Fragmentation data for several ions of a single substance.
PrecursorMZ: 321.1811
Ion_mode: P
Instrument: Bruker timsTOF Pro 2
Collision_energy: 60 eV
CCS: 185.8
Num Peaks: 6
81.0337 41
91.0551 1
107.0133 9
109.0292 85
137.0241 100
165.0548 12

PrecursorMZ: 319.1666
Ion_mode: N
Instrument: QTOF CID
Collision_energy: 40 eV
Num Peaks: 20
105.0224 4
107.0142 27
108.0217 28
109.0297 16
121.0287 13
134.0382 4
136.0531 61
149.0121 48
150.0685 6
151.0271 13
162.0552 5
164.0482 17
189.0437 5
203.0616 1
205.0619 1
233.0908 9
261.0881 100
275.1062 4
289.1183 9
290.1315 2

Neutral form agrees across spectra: 320.1738 from 321.1811 as [M+H]+; 320.1739 from 319.1666 as [M-H]-.
What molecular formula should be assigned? C17H24N2O4
For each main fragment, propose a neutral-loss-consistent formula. from the [M+H]+ precursor, 165.0548 C9H9O3+; 109.0292 C6H5O2+; 107.0133 C6H3O2+; 81.0337 C5H5O+
SMILES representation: CCOc1ccc(C(=O)NC2CCC(=O)N(C)C2)cc1OCC
